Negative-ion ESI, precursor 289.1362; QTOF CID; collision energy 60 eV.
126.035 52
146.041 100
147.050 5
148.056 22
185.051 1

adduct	[M-H]-
neutral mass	290.1431
formula	C16H19FN2O2
smiles	COCC1CCC1NC(=O)Cc1c[nH]c2cc(F)ccc12
